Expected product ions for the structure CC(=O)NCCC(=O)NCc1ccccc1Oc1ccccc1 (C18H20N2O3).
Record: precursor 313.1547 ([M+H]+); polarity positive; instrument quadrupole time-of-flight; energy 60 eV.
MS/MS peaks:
High:
165.0705 [C13H9+] 153.0703 [C12H9+] 77.0386 [C6H5+] 155.0860 [C12H11+] 115.0545 154.0777 [C12H10+] 127.0548 129.0698 128.0619 181.0656 [C13H9O+]
Mid:
152.0628 [C12H8+] 168.0578 [C12H8O+]
Ion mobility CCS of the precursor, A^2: 175.0
